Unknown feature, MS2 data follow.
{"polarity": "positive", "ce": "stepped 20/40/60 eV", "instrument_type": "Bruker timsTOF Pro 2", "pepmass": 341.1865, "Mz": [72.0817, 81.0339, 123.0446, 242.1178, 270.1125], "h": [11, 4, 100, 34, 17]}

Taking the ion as [M+H]+, the neutral mass is 341.1865 - 1.0073 = 340.1792 Da.
Considering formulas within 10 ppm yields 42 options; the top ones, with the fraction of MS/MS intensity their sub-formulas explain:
C13H24N8OS -0.5 ppm, 100%
C20H24N2O3 +1.6 ppm, 100%
C10H22F2N8O3 +2.7 ppm, 100%
C15H25ClN6O +4.1 ppm, 100%
C16H20N8O +9.5 ppm, 100%
Fragment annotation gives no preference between C20H24N2O3 and C16H20N8O; C20H24N2O3 is the formula (+1.6 ppm, RDBE 10).
Fragments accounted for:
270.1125 C16H16NO3+, loss of pyrrolidine (C4H9N)
242.1178 C15H16NO2+, loss of C5H9NO
123.0446 C7H7O2+, loss of C13H18N2O
81.0339 C5H5O+, loss of C15H20N2O2
72.0817 C4H10N+, loss of C16H15NO3
ID: Cc1oc(C)cc1C(=O)NC(Cc1ccccc1)C(=O)N1CCCC1  FORMULA: C20H24N2O3
